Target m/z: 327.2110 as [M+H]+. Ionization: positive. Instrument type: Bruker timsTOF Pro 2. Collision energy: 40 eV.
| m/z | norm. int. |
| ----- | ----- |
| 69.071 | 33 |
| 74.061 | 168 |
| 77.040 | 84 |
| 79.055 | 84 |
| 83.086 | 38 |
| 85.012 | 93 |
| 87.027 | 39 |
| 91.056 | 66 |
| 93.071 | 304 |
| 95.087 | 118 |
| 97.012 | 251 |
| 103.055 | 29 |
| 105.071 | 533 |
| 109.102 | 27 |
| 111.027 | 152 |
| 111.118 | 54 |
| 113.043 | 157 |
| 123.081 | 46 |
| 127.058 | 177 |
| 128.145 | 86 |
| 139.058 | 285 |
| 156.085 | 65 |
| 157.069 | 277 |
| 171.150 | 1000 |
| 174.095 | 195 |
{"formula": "C17H30N2O2S", "smiles": "O=C(NCCC1CCCCC1)NC1CCOC2(CCSC2)C1", "name": "1-(2-cyclohexylethyl)-3-{6-oxa-2-thiaspiro[4.5]decan-9-yl}urea"}
